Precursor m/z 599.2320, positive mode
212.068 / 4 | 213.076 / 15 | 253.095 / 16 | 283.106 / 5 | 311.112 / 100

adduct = [2M+Na]+
formula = C14H16N4O3
groups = lactam, alcohol, methoxy, benzene ring
smiles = COc1ccccc1N1CCC(n2cc(CO)nn2)C1=O
instrument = Bruker timsTOF Pro 2
collision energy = 40 eV
ccs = 232.9
